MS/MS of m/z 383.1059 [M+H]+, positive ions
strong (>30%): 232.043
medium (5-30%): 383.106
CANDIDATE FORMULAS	C20H18N2O4S (-0.3 ppm), C10H23ClN2O11 (-1.1 ppm), C20H21ClF2OS (+4.3 ppm); 84 CHNOPSFCl formulas within 5 ppm
FORMULA	C20H18N2O4S
SMILES	COc1cccc2c(SCC(=O)Nc3ccc4c(c3)OCCO4)nccc12
INSTRUMENT	Orbitrap ID-X
COLLISION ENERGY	NCE 15
